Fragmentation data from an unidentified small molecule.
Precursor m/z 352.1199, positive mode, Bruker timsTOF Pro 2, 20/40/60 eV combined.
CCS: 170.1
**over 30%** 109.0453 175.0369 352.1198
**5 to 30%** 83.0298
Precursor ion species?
[M+H]+
Neutral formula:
C15H20F3NO3S
SMILES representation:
CS(=O)(=O)C1CCCCC1NCc1ccccc1OC(F)(F)F
Which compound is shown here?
2-methanesulfonyl-N-{[2-(trifluoromethoxy)phenyl]methyl}cyclohexan-1-amine
